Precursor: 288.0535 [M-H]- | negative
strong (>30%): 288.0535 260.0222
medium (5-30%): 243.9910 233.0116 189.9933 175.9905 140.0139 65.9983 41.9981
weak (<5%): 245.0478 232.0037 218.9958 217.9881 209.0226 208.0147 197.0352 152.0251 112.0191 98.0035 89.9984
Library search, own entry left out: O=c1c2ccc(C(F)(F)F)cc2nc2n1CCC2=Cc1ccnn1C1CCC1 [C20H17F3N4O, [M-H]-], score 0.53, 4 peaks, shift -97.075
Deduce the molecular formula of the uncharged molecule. C14H12ClN3O2
Give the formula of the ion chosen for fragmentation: C14H11ClN3O2-
Fragment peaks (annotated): 260.0222 C12H7ClN3O2-, 243.9910 C11H3ClN3O2-, 233.0116 C11H6ClN2O2-, 189.9933 C9H3ClN2O-, 41.9981 CNO-
Marker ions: 41.9981 = cyanate
Can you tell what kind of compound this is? Organoheterocyclic compounds > Benzofurans
Q: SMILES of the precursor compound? O=c1nc(C2CCCN2)[nH]c2c1oc1ccc(Cl)cc12
What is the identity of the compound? 8-chloro-2-[(2S)-pyrrolidin-2-yl]-[1]benzofuro[3,2-d]pyrimidin-4-ol
Instrument: Orbitrap ID-X, MSn scans merged into one pseudo-MS2
CE: stepped or merged NCE 20/40/45/60
